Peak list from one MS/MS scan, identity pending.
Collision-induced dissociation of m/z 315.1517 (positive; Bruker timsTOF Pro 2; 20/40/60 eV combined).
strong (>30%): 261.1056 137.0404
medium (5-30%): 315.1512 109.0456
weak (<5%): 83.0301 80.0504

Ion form [M+H]+; neutral M computed as 315.1517 - 1.0073 = 314.1444.
39 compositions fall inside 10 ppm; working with C18H19FN2O2 (+4.4 ppm; RDBE 10).
Which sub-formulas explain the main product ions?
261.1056 C14H14FN2O2+, loss of C4H6
137.0404 C8H6FO+, loss of C10H14N2O
109.0456 C7H6F+, loss of C11H14N2O2; fluorobenzyl
Structure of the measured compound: N-{[2-(cyclopropylmethoxy)pyridin-4-yl]methyl}-5-fluoro-2-methylbenzamide, C18H19FN2O2, Cc1ccc(F)cc1C(=O)NCc1ccnc(OCC2CC2)c1.
